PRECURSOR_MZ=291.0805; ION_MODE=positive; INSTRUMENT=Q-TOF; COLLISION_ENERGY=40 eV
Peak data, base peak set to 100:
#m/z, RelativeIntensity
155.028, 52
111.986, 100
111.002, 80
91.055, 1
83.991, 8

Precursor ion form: [M+H]+
What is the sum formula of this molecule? C14H14N2O3S
Structure, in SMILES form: O=C(c1cscn1)N1CCOc2ccccc2C1CO
